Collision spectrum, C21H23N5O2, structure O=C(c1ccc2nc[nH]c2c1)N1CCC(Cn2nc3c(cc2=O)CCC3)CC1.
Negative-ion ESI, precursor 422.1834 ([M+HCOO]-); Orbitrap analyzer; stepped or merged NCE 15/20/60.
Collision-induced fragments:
376.178 | 1.00 = C21H22N5O2-;
283.120 | 0.74;
92.051 | 0.26 = C6H6N-;
240.114 | 0.07 = C14H14N3O-;
142.041 | 0.04 = C8H4N3-;
135.057 | 0.03 = C7H7N2O-;
257.141 | 0.03
